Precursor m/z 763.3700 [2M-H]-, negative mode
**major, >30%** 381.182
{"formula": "C22H26N2O4", "precursor_ion": "C44H51N4O8-", "fragments": "381.182 C22H25N2O4-", "instrument": "Bruker timsTOF Pro 2", "collision_energy": "20/40/60 eV combined", "ccs": "270.0"}
